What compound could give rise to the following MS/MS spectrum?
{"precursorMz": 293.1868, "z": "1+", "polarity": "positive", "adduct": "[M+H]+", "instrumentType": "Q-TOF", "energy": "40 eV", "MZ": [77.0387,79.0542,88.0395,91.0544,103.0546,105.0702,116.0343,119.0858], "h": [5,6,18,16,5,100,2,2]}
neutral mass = 292.1787
precursor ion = C16H25N2O3+
formula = C16H24N2O3
smiles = CCC(NC(=O)CNC(=O)OC)C(C)(C)c1ccccc1
